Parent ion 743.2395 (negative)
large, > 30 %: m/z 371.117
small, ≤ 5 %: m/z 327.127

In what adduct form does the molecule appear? [2M-H]-. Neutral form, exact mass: 372.1241. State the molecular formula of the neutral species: C20H21ClN2O3. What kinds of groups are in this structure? carboxylic acid; amide; tertiary amine; benzene ring; pyrrolidine; aryl chloride. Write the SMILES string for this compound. O=C(CN1CCCC1C(=O)O)NC(c1ccccc1)c1cccc(Cl)c1. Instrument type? Bruker timsTOF Pro 2. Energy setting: 40 eV. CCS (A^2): 264.1.
